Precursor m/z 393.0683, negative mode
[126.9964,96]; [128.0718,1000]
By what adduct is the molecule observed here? [M-H]-. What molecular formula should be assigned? C18H19ClN2O4S. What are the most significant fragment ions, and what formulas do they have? 128.0718 C6H10NO2-, 126.9964 C6H4ClO-. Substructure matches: carboxylic acid, amide, benzene ring, piperidine, thiazole, aryl chloride. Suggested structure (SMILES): O=C(O)C1CCCN(C(=O)Cc2csc(COc3ccc(Cl)cc3)n2)C1. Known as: 1-(2-{2-[(4-chlorophenoxy)methyl]-1,3-thiazol-4-yl}acetyl)piperidine-3-carboxylic acid. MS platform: Bruker timsTOF Pro 2. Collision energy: 40 eV. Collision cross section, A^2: 187.9.
